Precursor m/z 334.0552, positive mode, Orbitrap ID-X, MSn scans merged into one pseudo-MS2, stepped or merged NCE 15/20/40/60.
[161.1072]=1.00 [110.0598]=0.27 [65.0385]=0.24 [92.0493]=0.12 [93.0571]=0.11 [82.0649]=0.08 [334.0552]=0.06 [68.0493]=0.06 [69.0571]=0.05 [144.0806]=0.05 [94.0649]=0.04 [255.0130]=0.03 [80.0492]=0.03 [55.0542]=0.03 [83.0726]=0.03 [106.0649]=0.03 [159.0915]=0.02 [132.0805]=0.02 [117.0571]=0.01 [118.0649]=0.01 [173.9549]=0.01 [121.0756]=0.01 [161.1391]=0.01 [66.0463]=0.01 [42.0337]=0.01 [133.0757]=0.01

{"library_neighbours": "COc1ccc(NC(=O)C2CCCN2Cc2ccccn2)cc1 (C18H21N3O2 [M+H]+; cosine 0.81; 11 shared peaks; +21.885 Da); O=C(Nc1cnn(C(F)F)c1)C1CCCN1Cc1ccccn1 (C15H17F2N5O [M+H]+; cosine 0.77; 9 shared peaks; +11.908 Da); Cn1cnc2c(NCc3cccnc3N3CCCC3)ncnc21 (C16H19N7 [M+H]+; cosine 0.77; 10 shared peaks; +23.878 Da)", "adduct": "[M+H]+", "formula": "C15H16BrN3O", "fragments": "161.1072 C10H13N2+, 144.0806 C10H10N+, 93.0571 C6H7N+, 92.0493 C6H6N+, 82.0649 C5H8N+, 69.0571 C4H7N+, 68.0493 C4H6N+, 65.0385 C5H5+", "rdbe": "9", "smiles": "Brc1cnccc1OC1CCN(Cc2ccccn2)C1", "name": "3-bromo-4-({1-[(pyridin-2-yl)methyl]pyrrolidin-3-yl}oxy)pyridine"}
